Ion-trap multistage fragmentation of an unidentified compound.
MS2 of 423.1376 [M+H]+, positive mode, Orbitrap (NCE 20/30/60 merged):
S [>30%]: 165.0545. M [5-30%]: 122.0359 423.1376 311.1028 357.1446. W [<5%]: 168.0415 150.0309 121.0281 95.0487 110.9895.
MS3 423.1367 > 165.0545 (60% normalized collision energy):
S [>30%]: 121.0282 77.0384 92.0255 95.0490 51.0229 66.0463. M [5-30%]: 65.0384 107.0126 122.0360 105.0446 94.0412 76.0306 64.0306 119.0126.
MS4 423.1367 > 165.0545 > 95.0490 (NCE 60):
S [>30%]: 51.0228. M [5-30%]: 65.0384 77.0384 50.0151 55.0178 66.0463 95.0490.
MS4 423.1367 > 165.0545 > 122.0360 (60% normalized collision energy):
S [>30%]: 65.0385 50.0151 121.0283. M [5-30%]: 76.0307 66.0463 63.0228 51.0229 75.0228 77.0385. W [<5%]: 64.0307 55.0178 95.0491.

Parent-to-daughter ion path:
C23H23N2O4S+ -(C14H14N2OS)-> C9H9O3+ -(C3H2O2)-> C6H7O+
C23H23N2O4S+ -(C14H14N2OS)-> C9H9O3+ -(C2H3O)-> C7H6O2+
1. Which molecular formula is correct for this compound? C23H22N2O4S
2. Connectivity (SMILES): COc1cccc(C(=O)Nc2ccc3c(c2)N(C(=O)c2cccs2)CCC3)c1OC
3. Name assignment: 2,3-dimethoxy-N-[1-(thiophene-2-carbonyl)-1,2,3,4-tetrahydroquinolin-7-yl]benzamide
